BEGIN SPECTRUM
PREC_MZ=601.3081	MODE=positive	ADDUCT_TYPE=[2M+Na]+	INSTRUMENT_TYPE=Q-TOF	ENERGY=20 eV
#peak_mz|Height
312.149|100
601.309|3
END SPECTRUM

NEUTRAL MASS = 289.1590
FORMULA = C16H20FN3O
PRECURSOR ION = C32H40F2N6NaO2+
